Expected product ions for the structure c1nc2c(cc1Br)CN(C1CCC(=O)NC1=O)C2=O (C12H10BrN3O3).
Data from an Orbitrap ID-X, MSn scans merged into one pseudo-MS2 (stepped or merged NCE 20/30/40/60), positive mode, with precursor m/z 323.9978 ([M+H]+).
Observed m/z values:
-----
(79.0415, 16)
(84.0441, 5)
(90.0338, 5)
(91.0415, 7)
(105.0446, 3)
(106.0524, 9)
(117.0572, 4)
(134.0473, 22)
(144.0680, 6)
(157.9598, 5)
(170.9677, 4)
(182.9552, 3)
(184.9708, 11)
(187.9705, 4)
(210.9501, 4)
(212.9657, 100)
(222.9865, 6)
(250.9812, 55)
(278.9761, 8)
(323.9970, 22)
-----
